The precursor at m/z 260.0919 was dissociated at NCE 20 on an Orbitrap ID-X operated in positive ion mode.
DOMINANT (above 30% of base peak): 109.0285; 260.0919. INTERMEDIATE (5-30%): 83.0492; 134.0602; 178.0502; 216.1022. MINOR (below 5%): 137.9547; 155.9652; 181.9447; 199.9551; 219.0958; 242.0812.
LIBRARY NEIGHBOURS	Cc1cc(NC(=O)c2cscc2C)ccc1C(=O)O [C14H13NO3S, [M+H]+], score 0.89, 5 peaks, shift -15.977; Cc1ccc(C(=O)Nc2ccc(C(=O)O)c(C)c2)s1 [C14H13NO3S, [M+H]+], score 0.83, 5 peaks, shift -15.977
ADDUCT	[M+H]+
NEUTRAL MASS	259.0845
FORMULA	C14H13NO4
PRECURSOR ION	C14H14NO4+
FRAGMENTS	216.1022 C13H14NO2+, 109.0285 C6H5O2+, 83.0492 C5H7O+
SMILES	c1cc(NC(=O)c2ccoc2C)cc(C)c1C(=O)O
